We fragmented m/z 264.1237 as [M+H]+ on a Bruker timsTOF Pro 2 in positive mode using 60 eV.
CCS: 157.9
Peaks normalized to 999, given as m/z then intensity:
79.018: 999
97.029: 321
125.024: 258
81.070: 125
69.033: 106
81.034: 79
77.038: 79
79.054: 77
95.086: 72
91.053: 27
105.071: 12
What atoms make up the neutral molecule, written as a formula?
C14H17NO4
Present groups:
carboxylic acid, amide, furan
Can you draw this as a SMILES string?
C(NC(=O)CC1CC=CCC1)c1ccc(C(=O)O)o1
